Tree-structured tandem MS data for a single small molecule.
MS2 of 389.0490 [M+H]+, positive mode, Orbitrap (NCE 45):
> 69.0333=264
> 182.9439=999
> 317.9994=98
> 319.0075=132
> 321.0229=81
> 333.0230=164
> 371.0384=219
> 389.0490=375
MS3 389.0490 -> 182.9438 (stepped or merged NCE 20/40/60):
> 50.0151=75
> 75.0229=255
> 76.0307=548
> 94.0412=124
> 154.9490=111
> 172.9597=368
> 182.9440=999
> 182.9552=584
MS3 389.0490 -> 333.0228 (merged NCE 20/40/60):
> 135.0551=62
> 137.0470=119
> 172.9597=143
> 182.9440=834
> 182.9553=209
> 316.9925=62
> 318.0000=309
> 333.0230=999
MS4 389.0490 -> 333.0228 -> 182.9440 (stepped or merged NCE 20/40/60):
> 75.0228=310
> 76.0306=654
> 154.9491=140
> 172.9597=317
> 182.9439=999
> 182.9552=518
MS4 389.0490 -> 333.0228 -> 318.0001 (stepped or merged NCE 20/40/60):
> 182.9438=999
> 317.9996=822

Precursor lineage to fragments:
C18H18BrN2O3+ -(C11H14N2O2)-> C7H4BrO+
C18H18BrN2O3+ -(C3H4O)-> C15H14BrN2O2+ -(C8H10N2O)-> C7H4BrO+
C18H18BrN2O3+ -(C3H4O)-> C15H14BrN2O2+ -(CH3)-> C14H11BrN2O2+
Formula: C18H17BrN2O3
Smiles: COc1cc(NC(=O)c2cccc(Br)c2)ccc1N1CCCC1=O
